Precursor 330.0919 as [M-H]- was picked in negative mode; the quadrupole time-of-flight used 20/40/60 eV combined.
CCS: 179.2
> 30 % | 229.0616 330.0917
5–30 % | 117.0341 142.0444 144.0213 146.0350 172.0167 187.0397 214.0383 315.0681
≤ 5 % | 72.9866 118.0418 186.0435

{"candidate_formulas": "C16H17N3O3S (+0.3 ppm), C16H14F5NO (-1.1 ppm), C12H16F2N5O2P (-5.4 ppm), C12H19ClN5O2P (+8.1 ppm); 66 CHNOPSFCl formulas within 10 ppm", "formula": "C16H17N3O3S", "groups": "amide, methoxy, benzene ring, furan", "smiles": "COc1ccc2occ(CC(=O)Nc3nnc(C(C)C)s3)c2c1"}
